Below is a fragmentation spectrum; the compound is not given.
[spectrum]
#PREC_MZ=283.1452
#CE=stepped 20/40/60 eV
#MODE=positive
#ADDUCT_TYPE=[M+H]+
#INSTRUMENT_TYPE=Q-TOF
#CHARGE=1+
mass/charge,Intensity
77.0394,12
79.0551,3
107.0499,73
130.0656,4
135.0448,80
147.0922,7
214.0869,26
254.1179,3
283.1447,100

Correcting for [M+H]+, the parent compound comes out at 283.1452 - 1.0073 = 282.1379 Da.
Tolerance 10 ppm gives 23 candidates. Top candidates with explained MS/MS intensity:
C14H19FN2O3 -0.2 ppm, 86%
C15H23O3P -2.0 ppm, 81%
C17H18N2O2 +3.9 ppm, 100%
C14H22N2O2S -8.1 ppm, 86%
The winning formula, C17H18N2O2, shows a +3.9 ppm deviation and RDBE 10.
Assigned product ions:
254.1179 C16H16NO2+, loss of CH3N
147.0922 C9H11N2+, loss of C8H8O2
135.0448 C8H7O2+, loss of C9H12N2
130.0656 C9H8N+, loss of C8H11NO2
107.0499 C7H7O+, loss of C10H12N2O
77.0394 C6H5+, loss of C11H14N2O2; phenyl
Fragment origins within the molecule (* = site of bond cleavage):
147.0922 *N1CCCC1c1ccncc1
135.0448 *Cc1ccc(C(=O)O)cc1
130.0656 *CCCC(*)c1ccncc1
107.0499 *C(=O)c1ccc(*)cc1
The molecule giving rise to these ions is O=C(O)c1ccc(CN2CCCC2c2ccncc2)cc1 (C17H18N2O2).
